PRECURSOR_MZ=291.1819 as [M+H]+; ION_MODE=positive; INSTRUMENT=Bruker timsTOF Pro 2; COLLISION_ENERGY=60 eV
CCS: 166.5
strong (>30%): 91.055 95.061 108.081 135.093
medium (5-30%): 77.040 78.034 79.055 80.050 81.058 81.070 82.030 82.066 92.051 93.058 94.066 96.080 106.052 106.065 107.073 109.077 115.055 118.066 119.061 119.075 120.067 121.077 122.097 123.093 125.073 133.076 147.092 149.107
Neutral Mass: 290.1743
Precursor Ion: C15H23N4O2+
Fragments: 135.093 C8H11N2+, 133.076 C8H9N2+, 123.093 C7H11N2+, 121.077 C7H9N2+, 109.077 C6H9N2+, 95.061 C5H7N2+, 94.066 C6H8N+, 93.058 C6H7N+
Formula: C15H22N4O2
Rdbe: 7
Groups: secondary amine; pyrazole
Smiles: C1CC(c2cc(C(C)NCc3ccon3)n(C)n2)CCO1
Name: {1-[1-methyl-3-(oxan-4-yl)-1H-pyrazol-5-yl]ethyl}[(1,2-oxazol-3-yl)methyl]amine
